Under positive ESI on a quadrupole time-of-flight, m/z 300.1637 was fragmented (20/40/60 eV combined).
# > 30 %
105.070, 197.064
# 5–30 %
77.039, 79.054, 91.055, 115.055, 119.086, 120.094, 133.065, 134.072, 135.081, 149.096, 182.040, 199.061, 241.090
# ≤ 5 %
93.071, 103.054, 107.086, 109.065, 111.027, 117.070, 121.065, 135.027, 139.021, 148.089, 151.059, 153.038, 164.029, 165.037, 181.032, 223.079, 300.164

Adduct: [M+H]+
Precursor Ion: C15H26NO3S+
Diagnostic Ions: 91.055 = benzyl/tropylium; 77.039 = phenyl
Formula: C15H25NO3S
Rdbe: 4
Smiles: CCCNS(=O)(=O)c1cc(C(C)C)c(C)cc1OCC
Name: 2-ethoxy-4-methyl-5-(propan-2-yl)-N-propylbenzene-1-sulfonamide
